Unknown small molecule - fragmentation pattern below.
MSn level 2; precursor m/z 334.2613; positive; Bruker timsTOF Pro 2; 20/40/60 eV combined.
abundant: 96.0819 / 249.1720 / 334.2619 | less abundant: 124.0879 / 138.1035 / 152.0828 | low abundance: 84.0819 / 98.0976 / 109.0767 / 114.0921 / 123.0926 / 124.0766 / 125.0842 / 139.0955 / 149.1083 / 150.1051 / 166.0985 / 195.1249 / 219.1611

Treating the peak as [M+H]+ leaves a neutral of 334.2613 - 1.0073 = 333.2540 Da.
Mass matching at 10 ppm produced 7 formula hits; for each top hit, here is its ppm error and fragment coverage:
C15H32FN5O2 +0.1 ppm, 3%
C18H31N5O +3.5 ppm, 71%
C18H39NS2 +4.9 ppm, 42%
C17H35NO5 +7.5 ppm, 42%
Anyone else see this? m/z 124.0879 fits C6H10N3+ from C18H31N5O but nothing from C18H39NS2.
Record: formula C18H31N5O; mass accuracy +3.5 ppm; RDBE 6; chosen by fragment support.
Here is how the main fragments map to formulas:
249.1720 C13H21N4O+, loss of piperidine (C5H11N)
195.1249 C9H15N4O+, loss of C9H17N
152.0828 C7H10N3O+, loss of C11H22N2
138.1035 C7H12N3+, loss of C11H20N2O
124.0879 C6H10N3+, loss of C12H22N2O
123.0926 C7H11N2+, loss of C11H21N3O
96.0819 C6H10N+, loss of C12H22N4O
Answer: C18H31N5O, Cc1nn(C)c(C)c1NC(=O)CN1CCCC1CN1CCCCC1
